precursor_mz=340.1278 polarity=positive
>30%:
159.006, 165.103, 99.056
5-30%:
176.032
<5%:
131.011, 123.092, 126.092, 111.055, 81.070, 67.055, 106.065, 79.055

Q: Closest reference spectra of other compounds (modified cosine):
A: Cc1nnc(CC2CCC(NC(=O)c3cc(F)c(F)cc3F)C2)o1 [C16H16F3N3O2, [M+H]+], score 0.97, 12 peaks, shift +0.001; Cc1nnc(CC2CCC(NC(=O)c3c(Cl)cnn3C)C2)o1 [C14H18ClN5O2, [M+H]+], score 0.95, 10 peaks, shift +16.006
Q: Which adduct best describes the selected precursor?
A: [M+H]+
Q: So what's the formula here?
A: C16H16F3N3O2
Q: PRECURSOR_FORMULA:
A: C16H17F3N3O2+
Q: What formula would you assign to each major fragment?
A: 176.032 C7H5F3NO+; 159.006 C7H2F3O+; 131.011 C6H2F3+; 99.056 C4H7N2O+
Q: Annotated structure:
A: Cc1nnc(CC2CCC(NC(=O)c3ccc(F)c(F)c3F)C2)o1
Q: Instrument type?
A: Bruker timsTOF Pro 2
Q: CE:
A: 40 eV
